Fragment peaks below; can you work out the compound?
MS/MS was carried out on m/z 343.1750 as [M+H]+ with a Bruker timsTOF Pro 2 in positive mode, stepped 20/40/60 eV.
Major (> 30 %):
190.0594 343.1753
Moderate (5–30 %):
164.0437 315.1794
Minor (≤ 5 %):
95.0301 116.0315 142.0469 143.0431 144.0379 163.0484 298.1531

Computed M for [M+H]+: 343.1750 - 1.0073 = 342.1677
Formula: C16H21F3N4O, +2.9 ppm, RDBE 7 (one of 47 candidates at 10 ppm).
Taking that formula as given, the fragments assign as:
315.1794 C15H22F3N4+, loss of carbon monoxide (CO)
190.0594 C7H7F3N3+, loss of C9H15NO
164.0437 C5H5F3N3+, loss of C11H17NO
Cleaved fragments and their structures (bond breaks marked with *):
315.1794 *NCCN(c1ccc(C(F)(F)F)nn1)C(*)CC1CCCCC1
190.0594 *CCN(*)c1ccc(C(F)(F)F)nn1
164.0437 *N(*)c1ccc(C(F)(F)F)nn1
Compound: O=C1NCCN(c2ccc(C(F)(F)F)nn2)C1CC1CCCCC1; Formula: C16H21F3N4O
